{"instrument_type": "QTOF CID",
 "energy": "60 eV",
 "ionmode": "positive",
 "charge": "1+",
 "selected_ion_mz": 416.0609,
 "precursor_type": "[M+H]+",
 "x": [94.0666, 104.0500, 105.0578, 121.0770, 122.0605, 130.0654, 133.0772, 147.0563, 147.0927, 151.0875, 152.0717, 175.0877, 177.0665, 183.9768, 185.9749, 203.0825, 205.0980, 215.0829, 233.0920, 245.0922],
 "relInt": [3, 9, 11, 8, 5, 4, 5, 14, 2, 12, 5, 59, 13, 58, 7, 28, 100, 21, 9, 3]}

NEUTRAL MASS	415.0532
FORMULA	C19H18BrN3O3
FRAGMENTS	215.0829 C12H11N2O2+; 205.0980 C11H13N2O2+; 203.0825 C11H11N2O2+; 183.9768 C7H7BrN+; 177.0665 C9H9N2O2+; 175.0877 C10H11N2O+; 151.0875 C8H11N2O+; 147.0563 C8H7N2O+
SMILES	O=C(Nc1cnc2c(c1)COCC2)C1CC(=O)N(c2ccccc2Br)C1
